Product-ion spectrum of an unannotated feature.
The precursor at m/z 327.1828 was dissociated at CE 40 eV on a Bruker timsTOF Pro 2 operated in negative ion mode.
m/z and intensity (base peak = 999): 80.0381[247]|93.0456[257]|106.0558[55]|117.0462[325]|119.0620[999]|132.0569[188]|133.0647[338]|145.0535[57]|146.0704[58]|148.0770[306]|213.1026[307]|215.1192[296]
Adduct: [M-H]-
Formula: C18H24N4O2
Smiles: COC1CC(c2ncc[nH]2)N(Cc2cccc(C(=O)N(C)C)c2)C1
